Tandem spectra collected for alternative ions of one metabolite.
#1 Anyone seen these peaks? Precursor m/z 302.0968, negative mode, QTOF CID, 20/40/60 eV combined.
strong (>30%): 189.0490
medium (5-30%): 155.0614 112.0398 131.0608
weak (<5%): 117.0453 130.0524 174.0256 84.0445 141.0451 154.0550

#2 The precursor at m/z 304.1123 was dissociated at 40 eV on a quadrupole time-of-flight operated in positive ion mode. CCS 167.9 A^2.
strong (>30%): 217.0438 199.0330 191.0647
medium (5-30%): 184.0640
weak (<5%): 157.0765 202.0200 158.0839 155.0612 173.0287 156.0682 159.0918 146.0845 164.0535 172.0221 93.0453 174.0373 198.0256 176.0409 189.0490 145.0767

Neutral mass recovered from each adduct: 303.1041 from 302.0968 as [M-H]-; 303.1050 from 304.1123 as [M+H]+.
1. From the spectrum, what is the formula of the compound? C15H17N3O2S
2. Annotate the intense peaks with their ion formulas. from the [M+H]+ precursor, 217.0438 C11H9N2OS+; 202.0200 C10H6N2OS+; 199.0330 C11H7N2S+; 191.0647 C10H11N2S+
3. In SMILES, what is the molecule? Cc1ccc(-c2ncccc2NC(=O)NC2(CO)CC2)s1
4. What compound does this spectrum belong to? 3-[1-(hydroxymethyl)cyclopropyl]-1-[2-(5-methylthiophen-2-yl)pyridin-3-yl]urea
